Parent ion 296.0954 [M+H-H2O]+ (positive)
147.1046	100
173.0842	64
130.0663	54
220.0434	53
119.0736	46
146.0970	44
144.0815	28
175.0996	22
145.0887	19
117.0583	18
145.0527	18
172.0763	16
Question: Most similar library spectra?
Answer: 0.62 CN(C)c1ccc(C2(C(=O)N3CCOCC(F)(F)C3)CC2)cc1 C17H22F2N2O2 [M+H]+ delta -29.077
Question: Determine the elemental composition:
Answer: C14H19NO5S
Question: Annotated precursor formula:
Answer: C14H18NO4S+
Question: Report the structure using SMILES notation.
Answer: COCCS(=O)(=O)Nc1cc2c(cc1C(=O)O)CCCC2
Question: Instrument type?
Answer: Bruker timsTOF Pro 2
Question: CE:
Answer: 40 eV
Question: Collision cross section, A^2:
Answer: 168.9
